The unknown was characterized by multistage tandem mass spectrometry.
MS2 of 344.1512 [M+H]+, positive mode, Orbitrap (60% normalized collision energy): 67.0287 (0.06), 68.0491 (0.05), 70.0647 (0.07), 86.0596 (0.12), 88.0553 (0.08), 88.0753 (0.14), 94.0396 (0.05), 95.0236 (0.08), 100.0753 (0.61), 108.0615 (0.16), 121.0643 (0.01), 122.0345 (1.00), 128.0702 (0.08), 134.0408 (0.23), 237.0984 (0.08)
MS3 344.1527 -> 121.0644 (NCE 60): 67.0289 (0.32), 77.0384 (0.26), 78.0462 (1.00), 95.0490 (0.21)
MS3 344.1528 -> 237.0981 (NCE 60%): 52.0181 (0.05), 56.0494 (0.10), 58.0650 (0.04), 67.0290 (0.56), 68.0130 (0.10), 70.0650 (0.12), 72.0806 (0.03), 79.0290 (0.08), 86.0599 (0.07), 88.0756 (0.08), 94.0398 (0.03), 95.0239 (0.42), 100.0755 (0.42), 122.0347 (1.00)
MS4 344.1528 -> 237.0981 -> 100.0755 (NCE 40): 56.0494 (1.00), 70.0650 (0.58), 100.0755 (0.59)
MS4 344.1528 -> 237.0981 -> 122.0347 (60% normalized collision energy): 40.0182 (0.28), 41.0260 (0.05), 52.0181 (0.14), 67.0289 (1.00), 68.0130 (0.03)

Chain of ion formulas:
C14H20F2N5O3+ -(C4H7F2N)-> C10H13N4O3+ -(C5H3N3O2)-> C5H10NO+
C14H20F2N5O3+ -(C4H7F2N)-> C10H13N4O3+ -(C5H9NO2)-> C5H4N3O+
formula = C14H19F2N5O3
smiles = O=C(Cn1cc(NC(=O)N2CCC(F)(F)C2)cn1)N1CCOCC1
